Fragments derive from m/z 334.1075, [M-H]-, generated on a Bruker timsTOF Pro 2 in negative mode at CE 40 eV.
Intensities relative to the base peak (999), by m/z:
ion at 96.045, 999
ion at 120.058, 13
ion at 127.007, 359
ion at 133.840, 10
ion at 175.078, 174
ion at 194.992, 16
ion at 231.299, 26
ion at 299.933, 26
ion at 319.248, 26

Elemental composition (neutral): C15H18ClN5O2
Molecular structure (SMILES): Cn1cc(C2(C)CN(C(=O)Nc3cncc(Cl)c3)CCO2)cn1
